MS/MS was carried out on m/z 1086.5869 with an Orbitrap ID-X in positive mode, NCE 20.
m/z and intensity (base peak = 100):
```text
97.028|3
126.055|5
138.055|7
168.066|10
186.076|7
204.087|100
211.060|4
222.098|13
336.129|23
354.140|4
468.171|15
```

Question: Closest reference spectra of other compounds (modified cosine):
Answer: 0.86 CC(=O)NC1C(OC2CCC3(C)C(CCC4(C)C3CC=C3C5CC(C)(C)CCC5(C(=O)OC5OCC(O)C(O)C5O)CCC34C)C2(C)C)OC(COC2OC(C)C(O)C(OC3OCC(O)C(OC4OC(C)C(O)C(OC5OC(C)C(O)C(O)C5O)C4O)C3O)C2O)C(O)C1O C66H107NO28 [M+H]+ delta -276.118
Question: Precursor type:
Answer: [M+H]+
Question: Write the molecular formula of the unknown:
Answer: C54H87NO21
Question: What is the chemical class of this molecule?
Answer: Lipids and lipid-like molecules > Prenol lipids > Terpene glycosides
Question: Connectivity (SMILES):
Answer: C1(OC2OCC(O)C(O)C2O)C(OCC2OC(OC3CCC4(C)C(CCC5(C)C4CC=C4C6CC(C)(C)CCC6(C(=O)OC6OC(CO)C(O)C(O)C6O)CCC45C)C3(C)C)C(NC(C)=O)C(O)C2O)OCC(O)C1O
